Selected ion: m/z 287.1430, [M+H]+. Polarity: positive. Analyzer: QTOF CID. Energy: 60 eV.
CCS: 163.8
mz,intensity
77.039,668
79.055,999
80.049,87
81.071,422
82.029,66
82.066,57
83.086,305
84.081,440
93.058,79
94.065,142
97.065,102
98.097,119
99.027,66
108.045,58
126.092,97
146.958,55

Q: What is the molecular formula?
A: C13H22N2O3S
Q: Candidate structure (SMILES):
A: CC1CCN(C(=O)N2CC3CCS(=O)(=O)C3C2)CC1
Q: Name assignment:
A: (3aS,6aS)-5-(4-methylpiperidine-1-carbonyl)-hexahydro-2H-1lambda6-thieno[2,3-c]pyrrole-1,1-dione
